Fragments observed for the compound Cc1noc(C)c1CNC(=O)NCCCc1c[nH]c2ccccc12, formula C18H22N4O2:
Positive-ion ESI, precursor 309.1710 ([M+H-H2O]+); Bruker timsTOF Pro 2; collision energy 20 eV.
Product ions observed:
131.086 (99), 146.097 (23), 160.113 (999), 162.067 (133), 164.082 (22), 186.092 (177), 205.109 (66), 309.172 (736)
